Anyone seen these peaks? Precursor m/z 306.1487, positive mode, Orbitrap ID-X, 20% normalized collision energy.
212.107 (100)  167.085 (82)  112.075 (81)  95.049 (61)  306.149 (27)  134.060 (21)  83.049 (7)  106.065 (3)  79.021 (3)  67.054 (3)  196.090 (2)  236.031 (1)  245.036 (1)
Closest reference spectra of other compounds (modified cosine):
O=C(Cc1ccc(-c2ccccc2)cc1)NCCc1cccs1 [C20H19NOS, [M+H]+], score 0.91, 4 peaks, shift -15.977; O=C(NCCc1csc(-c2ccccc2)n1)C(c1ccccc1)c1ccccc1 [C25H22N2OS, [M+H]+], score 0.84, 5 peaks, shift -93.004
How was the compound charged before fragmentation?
[M+H]+
What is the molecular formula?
C20H19NO2
PRECURSOR_FORMULA:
C20H20NO2+
Rings/DBs:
12
Structure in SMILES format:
O=C(NCCc1ccoc1)C(c1ccccc1)c1ccccc1
